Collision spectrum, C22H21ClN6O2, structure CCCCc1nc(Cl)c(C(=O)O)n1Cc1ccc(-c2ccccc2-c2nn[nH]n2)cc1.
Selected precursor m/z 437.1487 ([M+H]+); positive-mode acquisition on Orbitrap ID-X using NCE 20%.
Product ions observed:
MZ | 235.0984 | 207.0921 | 203.0587 | 190.0657 | 180.0812
I | 100 | 73 | 8 | 3 | 3
ann | C14H11N4+ | C14H11N2+ | C8H12ClN2O2+ | - | -
